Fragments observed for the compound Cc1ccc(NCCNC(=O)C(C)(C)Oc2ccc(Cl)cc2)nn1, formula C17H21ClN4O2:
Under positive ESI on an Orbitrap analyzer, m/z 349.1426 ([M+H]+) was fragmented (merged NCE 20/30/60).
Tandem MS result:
|Ion m/z|rel_int|
|---|---|
|349.1425|100|
|222.1475|77|
|110.0708|54|
|221.1396|49|
|136.0865|47|
|134.0709|26|
|112.0753|23|
|113.0831|20|
|203.1290|18|
|98.0596|16|
|109.0631|10|
|135.0787|10|
|193.1445|9|
|122.0708|9|
|69.0331|7|
|44.0493|6|
|159.0412|5|
|95.0599|5|
|70.0409|4|
|123.0786|4|
